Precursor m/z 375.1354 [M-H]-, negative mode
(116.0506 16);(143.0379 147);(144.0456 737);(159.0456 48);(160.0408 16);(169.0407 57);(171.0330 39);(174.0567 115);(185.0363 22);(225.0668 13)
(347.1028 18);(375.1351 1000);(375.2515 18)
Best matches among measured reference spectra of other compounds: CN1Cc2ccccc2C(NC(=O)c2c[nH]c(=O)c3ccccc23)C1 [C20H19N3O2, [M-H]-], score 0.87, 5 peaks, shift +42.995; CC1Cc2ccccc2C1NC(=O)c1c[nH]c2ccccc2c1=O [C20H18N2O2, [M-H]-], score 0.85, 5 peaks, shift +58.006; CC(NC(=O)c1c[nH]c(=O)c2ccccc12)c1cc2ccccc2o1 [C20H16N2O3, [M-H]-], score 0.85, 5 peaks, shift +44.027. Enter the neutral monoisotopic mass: 376.1423. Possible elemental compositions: C22H20N2O4 (+1.0 ppm), C20H22F2N2OS (+1.6 ppm), C10H23F3N8S2 (-3.3 ppm), C9H26Cl2N10S (-3.4 ppm); 114 CHNOPSFCl formulas within 10 ppm. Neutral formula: C22H20N2O4. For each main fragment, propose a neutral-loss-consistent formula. 174.0567 C10H8NO2-, 144.0456 C9H6NO-, 143.0379 C9H5NO-. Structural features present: amide, benzene ring, pyridine, furan. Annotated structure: CCOc1cccc2cc(C(C)NC(=O)c3c[nH]c(=O)c4ccccc34)oc12. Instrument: Bruker timsTOF Pro 2. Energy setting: 20/40/60 eV combined. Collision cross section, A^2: 196.8.
